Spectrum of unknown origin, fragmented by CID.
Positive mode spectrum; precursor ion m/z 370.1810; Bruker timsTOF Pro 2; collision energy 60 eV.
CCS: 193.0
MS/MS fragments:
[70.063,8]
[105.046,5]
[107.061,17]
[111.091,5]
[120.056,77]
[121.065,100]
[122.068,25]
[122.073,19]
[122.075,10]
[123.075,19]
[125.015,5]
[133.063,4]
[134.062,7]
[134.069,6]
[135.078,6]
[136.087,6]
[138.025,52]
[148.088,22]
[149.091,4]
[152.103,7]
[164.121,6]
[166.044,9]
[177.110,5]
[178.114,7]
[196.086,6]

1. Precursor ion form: [M+H]+
2. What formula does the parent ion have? C18H24N7S+
3. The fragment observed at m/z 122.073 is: C6H8N3+
4. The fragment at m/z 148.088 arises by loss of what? C10H14N4S
5. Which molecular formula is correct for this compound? C18H23N7S
6. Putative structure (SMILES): CN1CCN(c2ccc(NCc3nc(-c4cnn(C)c4)cs3)nc2)CC1
